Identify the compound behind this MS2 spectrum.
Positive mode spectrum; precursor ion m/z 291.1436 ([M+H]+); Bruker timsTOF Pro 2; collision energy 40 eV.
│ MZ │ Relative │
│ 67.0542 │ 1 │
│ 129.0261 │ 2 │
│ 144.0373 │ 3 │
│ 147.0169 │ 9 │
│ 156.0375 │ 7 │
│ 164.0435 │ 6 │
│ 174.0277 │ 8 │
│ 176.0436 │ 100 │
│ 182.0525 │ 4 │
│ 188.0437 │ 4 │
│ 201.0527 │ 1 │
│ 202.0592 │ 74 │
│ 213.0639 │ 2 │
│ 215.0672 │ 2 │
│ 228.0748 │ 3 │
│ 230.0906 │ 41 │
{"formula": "C12H17F3N4O", "smiles": "OCCNC1CCN(c2nccc(C(F)(F)F)n2)CC1"}
